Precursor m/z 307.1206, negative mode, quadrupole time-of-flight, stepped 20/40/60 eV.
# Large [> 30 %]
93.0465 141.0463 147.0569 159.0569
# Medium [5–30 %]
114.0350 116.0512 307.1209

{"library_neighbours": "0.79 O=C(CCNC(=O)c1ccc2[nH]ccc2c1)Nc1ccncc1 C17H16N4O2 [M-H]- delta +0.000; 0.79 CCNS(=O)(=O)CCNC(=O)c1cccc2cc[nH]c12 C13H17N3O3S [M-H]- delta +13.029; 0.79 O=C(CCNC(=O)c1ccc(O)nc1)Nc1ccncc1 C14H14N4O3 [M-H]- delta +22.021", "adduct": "[M-H]-", "formula": "C17H16N4O2", "rdbe": "12", "smiles": "O=C(CCNC(=O)c1cccc2cc[nH]c12)Nc1ccncc1"}
